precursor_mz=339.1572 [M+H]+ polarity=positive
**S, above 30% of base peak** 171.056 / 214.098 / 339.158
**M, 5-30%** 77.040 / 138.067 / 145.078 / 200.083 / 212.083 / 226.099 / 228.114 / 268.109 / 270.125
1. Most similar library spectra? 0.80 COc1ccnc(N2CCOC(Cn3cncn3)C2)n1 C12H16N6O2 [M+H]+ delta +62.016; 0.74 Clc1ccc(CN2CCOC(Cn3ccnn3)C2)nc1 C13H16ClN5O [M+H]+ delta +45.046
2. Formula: C17H18N6O2
3. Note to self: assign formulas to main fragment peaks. 270.125 C15H16N3O2+; 268.109 C15H14N3O2+; 228.114 C13H14N3O+; 226.099 C13H12N3O+; 214.098 C12H12N3O+; 200.083 C11H10N3O+; 171.056 C10H7N2O+; 77.040 C6H5+
4. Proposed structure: c1ccc(Oc2ccnc(N3CCOC(Cn4ccnn4)C3)n2)cc1
5. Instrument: Bruker timsTOF Pro 2
6. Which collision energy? stepped 20/40/60 eV
7. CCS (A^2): 176.3
